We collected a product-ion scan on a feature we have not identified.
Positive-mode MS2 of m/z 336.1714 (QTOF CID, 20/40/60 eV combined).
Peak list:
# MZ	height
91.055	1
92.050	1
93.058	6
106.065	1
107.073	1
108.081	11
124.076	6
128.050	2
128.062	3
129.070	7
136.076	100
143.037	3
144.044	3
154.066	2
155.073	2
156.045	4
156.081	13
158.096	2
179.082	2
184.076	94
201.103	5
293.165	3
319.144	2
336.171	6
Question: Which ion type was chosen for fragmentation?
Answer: [M+H]+
Question: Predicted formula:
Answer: C20H21N3O2
Question: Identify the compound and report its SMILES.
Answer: C=CCn1cc(C(=O)NCc2c(C)cc(C)[nH]c2=O)c2ccccc21
Question: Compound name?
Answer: N-[(4,6-dimethyl-2-oxo-1,2-dihydropyridin-3-yl)methyl]-1-(prop-2-en-1-yl)-1H-indole-3-carboxamide
